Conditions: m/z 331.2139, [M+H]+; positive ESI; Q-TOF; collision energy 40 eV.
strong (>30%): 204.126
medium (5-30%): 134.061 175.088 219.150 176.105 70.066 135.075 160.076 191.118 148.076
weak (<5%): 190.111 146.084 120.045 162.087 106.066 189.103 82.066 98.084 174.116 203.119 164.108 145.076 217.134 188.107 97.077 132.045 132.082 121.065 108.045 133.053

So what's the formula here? C18H26N4O2. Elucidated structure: CCOc1ccccc1N1CCN(Cc2noc(C(C)C)n2)CC1.
